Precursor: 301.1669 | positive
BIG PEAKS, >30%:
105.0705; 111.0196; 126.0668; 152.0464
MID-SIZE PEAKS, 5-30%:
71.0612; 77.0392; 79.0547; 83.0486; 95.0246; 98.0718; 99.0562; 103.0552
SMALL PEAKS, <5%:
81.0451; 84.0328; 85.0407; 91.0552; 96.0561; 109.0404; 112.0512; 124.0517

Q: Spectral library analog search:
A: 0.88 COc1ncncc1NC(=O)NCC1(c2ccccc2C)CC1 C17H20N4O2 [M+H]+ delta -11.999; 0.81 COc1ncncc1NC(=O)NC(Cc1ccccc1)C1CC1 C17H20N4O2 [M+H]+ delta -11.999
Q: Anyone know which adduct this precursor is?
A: [M+H]+
Q: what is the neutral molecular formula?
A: C16H20N4O2
Q: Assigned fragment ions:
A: 152.0464 C6H6N3O2+; 126.0668 C5H8N3O+; 105.0705 C8H9+; 99.0562 C4H7N2O+; 98.0718 C4H8N3+; 95.0246 C4H3N2O+; 79.0547 C6H7+; 77.0392 C6H5+
Q: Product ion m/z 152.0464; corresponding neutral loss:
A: C10H15N
Q: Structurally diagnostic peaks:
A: 77.0392 = phenyl
Q: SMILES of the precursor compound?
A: COc1ncncc1NC(=O)NCC(C)c1cccc(C)c1
Q: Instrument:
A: Bruker timsTOF Pro 2
Q: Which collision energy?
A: 60 eV
Q: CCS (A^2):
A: 175.0
